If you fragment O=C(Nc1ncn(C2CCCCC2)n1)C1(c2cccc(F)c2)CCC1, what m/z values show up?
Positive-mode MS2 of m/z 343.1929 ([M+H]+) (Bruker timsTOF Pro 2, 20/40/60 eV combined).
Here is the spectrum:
85.051;22.0 (C2H5N4+)
109.045;27.3 (C7H6F+)
115.055;7.0 (C9H7+)
121.045;13.2 (C8H6F+)
133.045;6.0 (C9H6F+)
135.061;47.7 (C9H8F+)
149.077;47.9 (C10H10F+)
215.073;10.6 (C11H8FN4+)
233.084;8.6 (C11H10FN4O+)
243.105;10.0 (C13H12FN4+)
261.115;58.8 (C13H14FN4O+)
343.193;100.0 (C19H24FN4O+)
Ion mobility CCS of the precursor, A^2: 189.0
